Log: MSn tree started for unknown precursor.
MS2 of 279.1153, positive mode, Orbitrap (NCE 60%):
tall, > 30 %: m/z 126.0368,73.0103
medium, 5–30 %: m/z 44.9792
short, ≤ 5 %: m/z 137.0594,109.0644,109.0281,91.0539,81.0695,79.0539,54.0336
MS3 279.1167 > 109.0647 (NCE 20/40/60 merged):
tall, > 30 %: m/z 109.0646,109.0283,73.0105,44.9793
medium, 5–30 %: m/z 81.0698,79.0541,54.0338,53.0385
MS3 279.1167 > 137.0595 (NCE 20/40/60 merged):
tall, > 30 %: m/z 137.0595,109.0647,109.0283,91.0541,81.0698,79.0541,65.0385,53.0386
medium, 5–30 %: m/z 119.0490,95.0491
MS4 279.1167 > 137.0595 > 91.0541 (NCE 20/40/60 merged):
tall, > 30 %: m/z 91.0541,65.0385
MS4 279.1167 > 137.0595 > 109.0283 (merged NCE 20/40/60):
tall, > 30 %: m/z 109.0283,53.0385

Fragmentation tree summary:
C14H19N2O2S+ -(C7H10N2OS)-> C7H9O+
C14H19N2O2S+ -(C6H10N2S)-> C8H9O2+ -(CH2O2)-> C7H7+
C14H19N2O2S+ -(C6H10N2S)-> C8H9O2+ -(C2H4)-> C6H5O2+
1. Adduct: [M+H]+
2. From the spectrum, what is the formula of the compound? C14H18N2O2S
3. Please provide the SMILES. Cc1csc(C(C)NC(=O)c2occc2C(C)C)n1
